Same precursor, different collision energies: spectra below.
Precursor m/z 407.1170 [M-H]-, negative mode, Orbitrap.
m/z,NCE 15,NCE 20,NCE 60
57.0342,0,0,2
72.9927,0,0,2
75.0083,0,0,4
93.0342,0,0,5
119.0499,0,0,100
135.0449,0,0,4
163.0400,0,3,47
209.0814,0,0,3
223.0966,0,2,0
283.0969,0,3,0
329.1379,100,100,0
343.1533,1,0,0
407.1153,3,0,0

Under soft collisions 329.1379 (C19H21O5-) leads; under hard collisions 119.0499 (C8H7O-) leads.
FRAGMENTS: 329.1379 C19H21O5-; 163.0400 C9H7O3-; 119.0499 C8H7O-
FORMULA: C20H24O7S
SMILES: CCOC(Cc1ccc(OCCc2ccc(OS(C)(=O)=O)cc2)cc1)C(=O)O
NAME: Tesaglitazar
